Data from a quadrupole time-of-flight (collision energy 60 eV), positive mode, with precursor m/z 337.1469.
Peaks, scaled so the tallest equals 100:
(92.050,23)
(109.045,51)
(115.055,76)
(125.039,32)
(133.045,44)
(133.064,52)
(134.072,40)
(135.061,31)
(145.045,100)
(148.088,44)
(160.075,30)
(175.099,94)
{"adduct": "[M+H]+", "formula": "C19H17FN4O", "smiles": "Cn1cnnc1-c1ccccc1NC(=O)C1CC1c1cccc(F)c1", "name": "2-(3-fluorophenyl)-N-[2-(4-methyl-4H-1,2,4-triazol-3-yl)phenyl]cyclopropane-1-carboxamide"}
